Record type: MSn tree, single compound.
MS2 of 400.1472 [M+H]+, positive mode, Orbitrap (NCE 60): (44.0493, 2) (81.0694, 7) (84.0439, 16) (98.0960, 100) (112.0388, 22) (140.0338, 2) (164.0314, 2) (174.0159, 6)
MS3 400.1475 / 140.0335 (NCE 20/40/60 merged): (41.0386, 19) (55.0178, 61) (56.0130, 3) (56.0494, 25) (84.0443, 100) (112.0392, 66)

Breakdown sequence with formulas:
C18H21F3N3O4+, minus C12H15F3N2O gives C6H6NO3+
Give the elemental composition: C18H20F3N3O4. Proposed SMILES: O=C1CCC(=O)N1CC(=O)N1CCC(COc2cccc(C(F)(F)F)n2)CC1.
